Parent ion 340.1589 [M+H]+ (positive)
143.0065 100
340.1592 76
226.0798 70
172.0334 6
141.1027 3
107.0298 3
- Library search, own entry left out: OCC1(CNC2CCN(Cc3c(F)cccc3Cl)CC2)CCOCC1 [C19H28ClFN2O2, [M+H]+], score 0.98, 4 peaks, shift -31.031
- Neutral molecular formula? C17H23ClFN3O
- Connectivity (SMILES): NC(=O)C1CCCN1C1CCN(Cc2cc(F)ccc2Cl)CC1
- Name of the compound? 1-{1-[(2-chloro-5-fluorophenyl)methyl]piperidin-4-yl}pyrrolidine-2-carboxamide
- Instrument: Bruker timsTOF Pro 2
- Collision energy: 20/40/60 eV combined
- CCS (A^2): 171.1
